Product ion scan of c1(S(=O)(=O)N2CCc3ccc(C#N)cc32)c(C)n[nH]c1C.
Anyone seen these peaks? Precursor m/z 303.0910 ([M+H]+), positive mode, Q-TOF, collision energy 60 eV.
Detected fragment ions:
81.0454:123[C4H5N2+] 89.0392:47[C7H5+] 95.0610:725[C5H7N2+] 96.0687:999[C5H8N2+] 116.0500:283[C8H6N+] 142.0535:39[C9H6N2+] 143.0613:960[C9H7N2+]
